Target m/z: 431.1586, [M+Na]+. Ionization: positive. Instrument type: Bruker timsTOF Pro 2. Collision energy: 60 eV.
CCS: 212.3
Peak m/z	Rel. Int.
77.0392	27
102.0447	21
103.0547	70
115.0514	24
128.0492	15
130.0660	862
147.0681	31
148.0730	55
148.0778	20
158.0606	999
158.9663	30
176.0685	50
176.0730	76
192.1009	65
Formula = C23H24N2O5
Smiles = OC(=O)CC1c2cc(OC)c(OC)cc2CCN1C(=O)c1cccc2c1ccn2C
